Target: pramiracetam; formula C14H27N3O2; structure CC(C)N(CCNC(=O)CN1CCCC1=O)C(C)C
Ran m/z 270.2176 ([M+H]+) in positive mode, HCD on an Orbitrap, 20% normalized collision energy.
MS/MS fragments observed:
mzs = [98.0601, 102.1276, 128.1434, 169.0972, 228.1706, 270.2174];
intensities = [4, 5, 5, 58, 7, 100];
annotation = ["C5H8NO+", "C6H16N+", "C8H18N+", "C8H13N2O2+", "C11H22N3O2+", "C14H28N3O2+"]
